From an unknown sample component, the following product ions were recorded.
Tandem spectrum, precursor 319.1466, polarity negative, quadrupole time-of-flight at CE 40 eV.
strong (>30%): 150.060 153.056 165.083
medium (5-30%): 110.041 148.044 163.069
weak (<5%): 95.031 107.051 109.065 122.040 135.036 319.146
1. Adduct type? [M-H]-
2. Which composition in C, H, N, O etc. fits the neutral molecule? C17H21FN2O3
3. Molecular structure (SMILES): CN1CCN(C(=O)C2CCC(C(=O)O)CC2)c2ccc(F)cc21
4. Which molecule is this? 4-(6-fluoro-4-methyl-1,2,3,4-tetrahydroquinoxaline-1-carbonyl)cyclohexane-1-carboxylic acid
